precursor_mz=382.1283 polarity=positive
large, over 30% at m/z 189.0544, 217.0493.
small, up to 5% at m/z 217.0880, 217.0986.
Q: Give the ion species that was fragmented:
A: [M+H]+
Q: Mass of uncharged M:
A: 381.1212
Q: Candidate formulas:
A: C16H26Cl2FN3S (+0.4 ppm), C21H19NO6 (-0.6 ppm), C22H20FNO2S (+3.0 ppm), C14H16F5N5O2 (-3.7 ppm); 59 CHNOPSFCl formulas within 5 ppm
Q: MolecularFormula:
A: C21H19NO6
Q: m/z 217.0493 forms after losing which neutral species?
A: C9H11NO2
Q: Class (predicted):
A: Organic acids and derivatives > Carboxylic acids and derivatives
Q: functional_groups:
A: carboxylic acid; amide; phenol; benzene ring
Q: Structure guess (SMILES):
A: Cc1c(CC(=O)NC(Cc2ccccc2)C(=O)O)c(=O)oc2cc(O)ccc12
Q: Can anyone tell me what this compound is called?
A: EiM07-28439
Q: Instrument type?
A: Orbitrap ID-X
Q: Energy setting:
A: NCE 20%
